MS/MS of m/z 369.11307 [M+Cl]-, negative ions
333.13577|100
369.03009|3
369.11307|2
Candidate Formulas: C12H24F2O8 (-0.8 ppm), C11H20ClFN8O (+1.2 ppm), C19H18N4O2 (+2.1 ppm); 30 CHNOPSFCl formulas within 5 ppm
Formula: C19H18N4O2
Precursor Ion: C19H18ClN4O2-
Fragments: 333.13577 C19H17N4O2-
Neutral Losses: ClH (hydrogen chloride) to 333.13577
Groups: amide, benzene ring, imidazole
Smiles: O=C(CNC(=O)C1CC1)Nc1ccc(-n2cnc3ccccc32)cc1
Instrument: Orbitrap ID-X
Collision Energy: NCE 15%
